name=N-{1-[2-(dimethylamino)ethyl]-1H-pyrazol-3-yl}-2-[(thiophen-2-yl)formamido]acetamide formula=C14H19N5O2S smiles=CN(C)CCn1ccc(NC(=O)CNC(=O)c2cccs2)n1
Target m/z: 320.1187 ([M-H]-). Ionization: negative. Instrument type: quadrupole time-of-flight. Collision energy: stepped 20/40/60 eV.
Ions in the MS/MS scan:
236.116 100 C10H14N5O2-
320.120 53 C14H18N5O2S-
208.121 19 C9H14N5O-
82.996 11 C4H3S-
81.033 5
165.997 4 C7H4NO2S-
153.115 4 C7H13N4-
CCS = 185.4
